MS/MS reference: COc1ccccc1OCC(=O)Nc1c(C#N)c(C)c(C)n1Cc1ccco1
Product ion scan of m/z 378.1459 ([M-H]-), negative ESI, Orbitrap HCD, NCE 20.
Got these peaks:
97.0287 11
123.0441 36 C7H7O2-
134.0713 13 C7H8N3-
146.0712 3 C8H8N3-
156.0556 3 C9H6N3-
160.0504 9 C8H6N3O-
174.0659 19 C9H8N3O-
207.0649 4
214.0970 38 C12H12N3O-
227.0810 5 C13H11N2O2-
240.1125 16 C14H14N3O-
254.0916 16 C14H12N3O2-
280.1073 3 C16H14N3O2-
297.1097 5 C16H15N3O3-
298.1177 65 C16H16N3O3-
378.1436 100 C21H20N3O4-
